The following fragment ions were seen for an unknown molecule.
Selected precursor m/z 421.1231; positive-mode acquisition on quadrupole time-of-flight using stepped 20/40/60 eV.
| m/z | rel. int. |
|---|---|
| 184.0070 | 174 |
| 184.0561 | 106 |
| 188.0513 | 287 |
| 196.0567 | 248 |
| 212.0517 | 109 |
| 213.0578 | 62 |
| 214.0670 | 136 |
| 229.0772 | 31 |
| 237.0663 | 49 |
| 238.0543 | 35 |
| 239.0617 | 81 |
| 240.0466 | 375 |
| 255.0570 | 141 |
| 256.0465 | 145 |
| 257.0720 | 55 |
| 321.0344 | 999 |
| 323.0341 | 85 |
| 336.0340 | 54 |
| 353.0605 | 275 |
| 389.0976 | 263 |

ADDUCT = [M+H]+
FORMULA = C20H21FN2O5S
SMILES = COC(=O)c1ccc(F)c(NC(=O)c2cccc(S(=O)(=O)NC3CCCC3)c2)c1
